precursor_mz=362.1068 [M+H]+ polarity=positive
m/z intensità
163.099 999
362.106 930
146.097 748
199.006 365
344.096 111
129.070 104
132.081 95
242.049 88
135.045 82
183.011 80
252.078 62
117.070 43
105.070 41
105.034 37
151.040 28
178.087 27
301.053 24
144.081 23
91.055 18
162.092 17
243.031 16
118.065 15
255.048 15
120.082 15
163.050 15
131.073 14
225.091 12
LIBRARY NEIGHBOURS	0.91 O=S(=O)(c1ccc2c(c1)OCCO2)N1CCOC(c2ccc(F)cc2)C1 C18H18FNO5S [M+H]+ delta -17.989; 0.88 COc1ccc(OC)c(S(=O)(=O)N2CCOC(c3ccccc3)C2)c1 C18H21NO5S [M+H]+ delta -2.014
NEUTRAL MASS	361.0984
CANDIDATE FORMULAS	C15H20FNO6S (0.0 ppm), C18H19NO5S (+3.1 ppm), C11H19F3N3O5P (-5.3 ppm), C11H22ClFN3O5P (+7.1 ppm), C15H15N5O6 (-7.5 ppm); 95 CHNOPSFCl formulas within 10 ppm
FORMULA	C18H19NO5S
PRECURSOR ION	C18H20NO5S+
FRAGMENTS	344.096 C18H18NO4S+; 199.006 C8H7O4S+; 163.099 C10H13NO+; 146.097 C10H12N+; 129.070 C10H9+
GROUPS	sulfonamide; benzene ring; morpholine
SMILES	O=S(=O)(c1ccc2c(c1)OCCO2)N1CCOC(c2ccccc2)C1
NAME	4-(2,3-dihydro-1,4-benzodioxine-6-sulfonyl)-2-phenylmorpholine
INSTRUMENT	Bruker timsTOF Pro 2
COLLISION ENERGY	20 eV
CCS	183.1
